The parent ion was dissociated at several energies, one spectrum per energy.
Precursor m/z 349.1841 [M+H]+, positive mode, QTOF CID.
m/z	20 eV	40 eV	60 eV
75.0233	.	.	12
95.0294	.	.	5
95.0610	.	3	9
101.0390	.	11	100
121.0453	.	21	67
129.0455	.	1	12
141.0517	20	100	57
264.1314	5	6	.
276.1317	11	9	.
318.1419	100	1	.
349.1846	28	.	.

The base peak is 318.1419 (C17H18F2N3O+) when the collision energy is low and 101.0390 (C8H5+) when it is high.
What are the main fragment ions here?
318.1419 C17H18F2N3O+, 276.1317 C15H16F2N3+, 141.0517 C8H7F2+, 121.0453 C8H6F+, 101.0390 C8H5+, 75.0233 C6H3+
State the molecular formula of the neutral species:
C18H22F2N4O
Inferred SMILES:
CN1C(=O)CCC(NCCc2ccc(F)cc2F)C1c1ccnn1C
Identify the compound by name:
rac-(5R,6R)-5-{[2-(2,4-difluorophenyl)ethyl]amino}-1-methyl-6-(1-methyl-1H-pyrazol-5-yl)piperidin-2-one
